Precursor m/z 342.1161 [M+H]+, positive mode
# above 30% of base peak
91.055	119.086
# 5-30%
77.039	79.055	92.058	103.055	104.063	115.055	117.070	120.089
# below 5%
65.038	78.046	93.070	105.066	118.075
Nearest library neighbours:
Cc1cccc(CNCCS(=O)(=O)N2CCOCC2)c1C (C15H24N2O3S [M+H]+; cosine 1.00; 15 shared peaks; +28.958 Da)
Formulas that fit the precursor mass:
C13H18F3NO6 (+0.6 ppm), C19H19NO3S (+0.8 ppm), C17H18F3NOS (+7.9 ppm), C14H17F2N5OS (-9.9 ppm); 68 CHNOPSFCl formulas within 10 ppm
Give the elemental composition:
C19H19NO3S
Looking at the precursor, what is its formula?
C19H20NO3S+
Canonical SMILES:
c1c(C)ccc(C)c1CS(=O)(=O)Cc1cc(-c2ccccc2)on1
Which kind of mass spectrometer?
Bruker timsTOF Pro 2
Collision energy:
60 eV
CCS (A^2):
175.3
